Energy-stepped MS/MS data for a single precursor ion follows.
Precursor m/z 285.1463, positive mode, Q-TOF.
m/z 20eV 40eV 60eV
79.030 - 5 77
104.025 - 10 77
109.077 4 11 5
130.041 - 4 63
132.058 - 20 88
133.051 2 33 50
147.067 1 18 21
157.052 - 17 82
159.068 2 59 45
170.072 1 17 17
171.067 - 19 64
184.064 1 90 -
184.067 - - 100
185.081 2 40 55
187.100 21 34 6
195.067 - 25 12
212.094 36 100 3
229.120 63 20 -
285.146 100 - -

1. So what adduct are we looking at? [M+H]+
2. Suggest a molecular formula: C14H16N6O
3. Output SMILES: CCc1nc(C2CCCN(c3nccnc3C#N)C2)no1
